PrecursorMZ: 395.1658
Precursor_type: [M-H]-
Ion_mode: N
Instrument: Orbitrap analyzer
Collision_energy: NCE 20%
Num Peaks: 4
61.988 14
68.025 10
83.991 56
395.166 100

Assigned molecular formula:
C20H24N6OS
Elucidated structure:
O=C(CN1CCC(Cn2ccnn2)CC1)NC(c1ccccc1)c1nccs1
